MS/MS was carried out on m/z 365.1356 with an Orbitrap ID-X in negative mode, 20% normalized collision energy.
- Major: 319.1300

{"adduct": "[M+HCOO]-", "neutral_mass": "320.1372", "formula": "C16H20N2O5", "precursor_ion": "C17H21N2O7-", "rdbe": "8", "groups": "carboxylic acid, amide, lactam, methoxy, benzene ring", "smiles": "COc1cc(NC(=O)CN2CCCCCC2=O)ccc1C(=O)O"}
